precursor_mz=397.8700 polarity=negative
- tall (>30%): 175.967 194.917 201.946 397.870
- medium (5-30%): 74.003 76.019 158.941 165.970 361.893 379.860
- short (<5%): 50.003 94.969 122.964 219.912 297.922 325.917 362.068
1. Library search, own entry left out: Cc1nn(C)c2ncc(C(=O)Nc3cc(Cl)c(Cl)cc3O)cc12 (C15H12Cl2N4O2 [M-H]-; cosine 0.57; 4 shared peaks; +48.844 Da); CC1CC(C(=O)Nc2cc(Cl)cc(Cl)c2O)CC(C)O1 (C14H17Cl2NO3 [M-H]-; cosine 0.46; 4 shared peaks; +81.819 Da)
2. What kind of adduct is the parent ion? [M-H]-
3. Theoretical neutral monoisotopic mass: 398.8790
4. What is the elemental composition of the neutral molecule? C13H6Cl5NO3
5. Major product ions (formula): 361.893 C13H4Cl4NO3-, 201.946 C7H2Cl2NO2-, 194.917 C6H2Cl3O-, 175.967 C6H4Cl2NO-, 158.941 C6HCl2O-
6. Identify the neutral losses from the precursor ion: ClH (hydrogen chloride) to 361.893
7. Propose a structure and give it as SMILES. c1c(Cl)cc(NC(=O)c2c(O)c(Cl)cc(Cl)c2Cl)c(O)c1Cl
8. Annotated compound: Oxyclozanide
9. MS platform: Orbitrap ID-X, MSn scans merged into one pseudo-MS2
10. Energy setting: stepped or merged NCE 20/30/40/60
